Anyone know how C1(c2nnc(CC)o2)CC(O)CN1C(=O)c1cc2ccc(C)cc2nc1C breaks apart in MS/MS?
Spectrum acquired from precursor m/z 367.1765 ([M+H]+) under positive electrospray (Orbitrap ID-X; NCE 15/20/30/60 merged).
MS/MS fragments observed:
<mzs>68.0493 116.0496 128.0621 129.0699 141.0573 154.0652 156.0808 174.0915 181.0763 184.0756 197.1075 202.0861 225.1025 367.1756</mzs>
<intensities>79 28 26 197 26 40 999 175 20 572 25 53 29 609</intensities>
<label>"C4H6N+" "" "" "" "C10H7N+" "C11H8N+" "C11H10N+" "" "C12H9N2+" "C12H10NO+" "C13H13N2+" "" "C14H13N2O+" "C20H23N4O3+"</label>
